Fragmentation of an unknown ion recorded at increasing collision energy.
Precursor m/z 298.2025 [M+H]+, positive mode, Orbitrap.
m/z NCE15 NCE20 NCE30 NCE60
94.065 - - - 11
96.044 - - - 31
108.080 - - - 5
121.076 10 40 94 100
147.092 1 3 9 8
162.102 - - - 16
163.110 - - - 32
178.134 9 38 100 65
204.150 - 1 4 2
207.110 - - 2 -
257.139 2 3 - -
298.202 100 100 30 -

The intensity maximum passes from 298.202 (C17H24N5+) at low energy to 121.076 (C7H9N2+) at high energy.
Question: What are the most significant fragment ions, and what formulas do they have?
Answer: 178.134 C10H16N3+; 163.110 C9H13N3+; 162.102 C9H12N3+; 121.076 C7H9N2+
Question: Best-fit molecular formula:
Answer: C17H23N5
Question: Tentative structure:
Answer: CCc1cc(CC)nc(N2CCN(c3ccccn3)CC2)n1
